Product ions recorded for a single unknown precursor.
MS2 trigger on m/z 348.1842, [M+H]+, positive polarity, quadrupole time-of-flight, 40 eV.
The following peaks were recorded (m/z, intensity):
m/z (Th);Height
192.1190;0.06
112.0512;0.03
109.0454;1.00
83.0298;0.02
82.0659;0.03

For [M+H]+ the neutral molecule weighs 348.1842 - 1.0073 = 347.1769.
My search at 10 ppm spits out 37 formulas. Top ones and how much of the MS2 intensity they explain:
C14H23F2N5O3 +0.1 ppm, 100%
C15H27FN3O3P -1.4 ppm, 100%
C17H22FN5O2 +3.4 ppm, 100%
C12H23ClFN9 +5.8 ppm, 100%
C12H20F3N9 -7.1 ppm, 100%
Both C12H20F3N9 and C17H22FN5O2 rationalize the MS/MS pattern to the same extent, and the correct formula is C17H22FN5O2 (+3.4 ppm, RDBE 9).
Main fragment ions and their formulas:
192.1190 C12H15FN+, loss of C5H8N4O2
109.0454 C7H6F+, loss of C10H17N5O2; fluorobenzyl
Substructures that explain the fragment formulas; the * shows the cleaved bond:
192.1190 *C1CCN(Cc2ccc(F)cc2)CC1
109.0454 *Cc1ccc(F)cc1
Note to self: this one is c1nn(CC(=O)NC2CCN(Cc3ccc(F)cc3)CC2)c(=O)n1C, C17H22FN5O2.
